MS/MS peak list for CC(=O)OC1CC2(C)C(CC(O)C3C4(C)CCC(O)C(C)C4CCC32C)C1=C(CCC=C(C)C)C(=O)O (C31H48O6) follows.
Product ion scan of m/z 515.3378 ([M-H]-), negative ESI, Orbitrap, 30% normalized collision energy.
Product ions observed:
mz=59.0135, int=59
mz=109.0657, int=11
mz=139.1124, int=4
mz=189.1643, int=11
mz=193.1594, int=4
mz=219.1387, int=7
mz=221.1541, int=100
mz=313.2169, int=4
mz=389.2690, int=5
mz=393.3154, int=54
mz=411.3249, int=5
mz=425.3055, int=6
mz=437.3043, int=4
mz=455.3152, int=36
mz=471.3467, int=9
mz=473.3260, int=14
